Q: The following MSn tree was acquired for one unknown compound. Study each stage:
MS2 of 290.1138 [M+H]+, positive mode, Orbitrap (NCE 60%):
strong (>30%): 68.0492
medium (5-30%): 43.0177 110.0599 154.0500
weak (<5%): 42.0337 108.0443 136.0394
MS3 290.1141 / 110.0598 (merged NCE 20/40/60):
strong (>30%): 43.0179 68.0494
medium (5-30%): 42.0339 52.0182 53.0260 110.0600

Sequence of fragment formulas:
C14H16N3O4+, minus C8H8N2O3 gives C6H8NO+
FORMULA: C14H15N3O4
SMILES: Cc1nc(C(=O)NCc2c(C)noc2C)ccc1C(=O)O
